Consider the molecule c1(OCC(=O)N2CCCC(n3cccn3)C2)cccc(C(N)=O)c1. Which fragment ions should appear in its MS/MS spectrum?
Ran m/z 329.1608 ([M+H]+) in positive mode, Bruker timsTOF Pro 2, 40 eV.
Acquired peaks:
ABUNDANT at m/z 84.082,96.082,188.108,192.114,216.102,244.098.
LESS ABUNDANT at m/z 82.066,122.061,150.056,161.025,186.092,200.109.
CCS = 168.9
